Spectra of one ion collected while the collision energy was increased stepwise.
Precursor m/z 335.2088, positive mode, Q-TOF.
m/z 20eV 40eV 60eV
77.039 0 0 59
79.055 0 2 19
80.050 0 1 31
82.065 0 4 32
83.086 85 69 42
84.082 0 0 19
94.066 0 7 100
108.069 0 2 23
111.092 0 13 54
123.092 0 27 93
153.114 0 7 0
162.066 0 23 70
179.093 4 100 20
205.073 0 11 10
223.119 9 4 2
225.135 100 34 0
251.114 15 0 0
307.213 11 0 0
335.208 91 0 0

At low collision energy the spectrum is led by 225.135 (C10H17N4O2+); at high energy, 94.066 (C6H8N+) takes over.
1. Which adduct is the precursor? [M+H]+
2. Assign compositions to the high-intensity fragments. 307.213 C16H27N4O2+; 251.114 C11H15N4O3+; 225.135 C10H17N4O2+; 205.073 C9H9N4O2+; 179.093 C8H11N4O+; 162.066 C8H8N3O+; 108.069 C6H8N2+; 94.066 C6H8N+
3. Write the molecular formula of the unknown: C17H26N4O3
4. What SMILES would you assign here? C=CC(C)(CC)C(=O)N1CCC(c2nc(C(=O)OCC)n[nH]2)CC1
